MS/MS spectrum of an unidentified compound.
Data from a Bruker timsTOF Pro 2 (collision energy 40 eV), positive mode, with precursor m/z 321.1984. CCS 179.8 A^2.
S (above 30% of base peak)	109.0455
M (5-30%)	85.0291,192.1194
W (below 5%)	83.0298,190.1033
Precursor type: [M+H]+
Which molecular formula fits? C18H25FN2O2
What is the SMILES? CCOC1CC1C(=O)NC1CCN(Cc2ccc(F)cc2)CC1
